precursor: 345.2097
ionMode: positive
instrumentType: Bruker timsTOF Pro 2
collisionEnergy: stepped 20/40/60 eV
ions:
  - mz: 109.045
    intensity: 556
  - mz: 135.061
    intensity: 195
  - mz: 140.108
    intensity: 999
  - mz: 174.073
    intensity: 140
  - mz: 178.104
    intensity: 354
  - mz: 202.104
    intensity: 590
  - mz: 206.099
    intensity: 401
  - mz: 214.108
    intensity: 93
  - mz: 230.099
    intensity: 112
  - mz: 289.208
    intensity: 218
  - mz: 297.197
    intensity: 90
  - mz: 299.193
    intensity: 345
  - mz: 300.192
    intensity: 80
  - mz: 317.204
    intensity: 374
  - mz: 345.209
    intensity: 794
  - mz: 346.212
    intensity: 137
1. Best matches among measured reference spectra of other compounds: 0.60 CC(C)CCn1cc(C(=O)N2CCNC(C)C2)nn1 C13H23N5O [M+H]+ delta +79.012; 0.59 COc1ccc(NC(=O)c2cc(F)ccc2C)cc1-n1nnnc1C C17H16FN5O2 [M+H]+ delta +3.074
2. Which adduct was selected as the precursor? [M+H]+
3. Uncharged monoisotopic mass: 344.2012
4. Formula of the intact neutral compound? C19H25FN4O
5. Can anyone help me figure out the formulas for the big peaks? 206.099 C12H13FNO+; 178.104 C11H13FN+; 109.045 C7H6F+
6. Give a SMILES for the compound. CC(C)CCn1cc(C(=O)N2CCCC2Cc2ccc(F)cc2)nn1
